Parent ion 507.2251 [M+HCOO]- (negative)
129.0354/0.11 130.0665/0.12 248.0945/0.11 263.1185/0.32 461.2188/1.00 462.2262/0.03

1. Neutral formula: C26H30N4O4
2. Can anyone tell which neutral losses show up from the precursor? CH2O2 (formic acid from the adduct) to 461.2188
3. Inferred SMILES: CCOC(=O)N1CCC(NC(=O)c2cn(Cc3ccccc3)nc2-c2ccc(OC)cc2)CC1
4. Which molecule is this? ethyl 4-[1-benzyl-3-(4-methoxyphenyl)-1H-pyrazole-4-amido]piperidine-1-carboxylate
5. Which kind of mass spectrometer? Bruker timsTOF Pro 2
6. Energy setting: stepped 20/40/60 eV
7. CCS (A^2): 239.0
